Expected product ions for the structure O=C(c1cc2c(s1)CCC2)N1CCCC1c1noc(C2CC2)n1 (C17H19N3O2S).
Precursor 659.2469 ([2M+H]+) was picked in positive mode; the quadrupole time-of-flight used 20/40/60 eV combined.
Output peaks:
s, above 30% of base peak: [151.022 [C8H7OS+], 330.127 [C17H20N3O2S+]]
m, 5-30%: [206.092 [C10H12N3O2+], 220.079 [C12H14NOS+]]
Ion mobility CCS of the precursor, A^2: 250.7
